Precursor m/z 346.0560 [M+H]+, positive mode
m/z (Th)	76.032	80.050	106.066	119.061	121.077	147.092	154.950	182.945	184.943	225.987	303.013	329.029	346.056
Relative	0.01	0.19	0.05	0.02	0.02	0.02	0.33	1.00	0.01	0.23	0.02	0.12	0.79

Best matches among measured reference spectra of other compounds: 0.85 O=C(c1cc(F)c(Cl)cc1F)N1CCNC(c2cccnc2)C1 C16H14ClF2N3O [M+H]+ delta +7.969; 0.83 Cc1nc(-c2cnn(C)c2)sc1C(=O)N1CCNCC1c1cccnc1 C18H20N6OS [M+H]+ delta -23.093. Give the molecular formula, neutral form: C16H16BrN3O. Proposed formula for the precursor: C16H17BrN3O+. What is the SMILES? O=C(c1ccccc1Br)N1CCNC(c2cccnc2)C1. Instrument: Bruker timsTOF Pro 2. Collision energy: stepped 20/40/60 eV. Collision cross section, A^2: 166.9.
